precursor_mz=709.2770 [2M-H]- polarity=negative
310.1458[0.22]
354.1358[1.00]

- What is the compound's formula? C20H21NO5
- Assign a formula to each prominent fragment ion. 354.1358 C20H20NO5-; 310.1458 C19H20NO3-
- Rings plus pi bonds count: 11
- What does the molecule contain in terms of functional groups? carboxylic acid, amide, benzene ring, morpholine
- Proposed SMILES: O=C(O)CC1COCCN1C(=O)c1ccc(COc2ccccc2)cc1
- MS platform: Bruker timsTOF Pro 2
- Which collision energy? stepped 20/40/60 eV
- Collision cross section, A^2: 259.7
